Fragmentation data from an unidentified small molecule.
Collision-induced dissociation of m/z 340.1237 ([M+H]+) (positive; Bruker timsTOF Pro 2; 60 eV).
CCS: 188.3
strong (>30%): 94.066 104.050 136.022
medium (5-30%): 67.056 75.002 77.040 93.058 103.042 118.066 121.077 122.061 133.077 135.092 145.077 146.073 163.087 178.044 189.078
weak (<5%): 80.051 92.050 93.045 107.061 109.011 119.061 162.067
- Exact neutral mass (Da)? 339.1154
- m/z 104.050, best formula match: C7H6N+
- Which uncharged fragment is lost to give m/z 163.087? C8H7N3S
- Do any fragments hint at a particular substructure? 77.040 = phenyl
- Best-fit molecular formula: C17H17N5OS
- Structure, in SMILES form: Cc1ncc(C(=O)Nc2nc(-c3ccccc3)ns2)c(C(C)C)n1
- Substance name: 2-methyl-N-(3-phenyl-1,2,4-thiadiazol-5-yl)-4-(propan-2-yl)pyrimidine-5-carboxamide
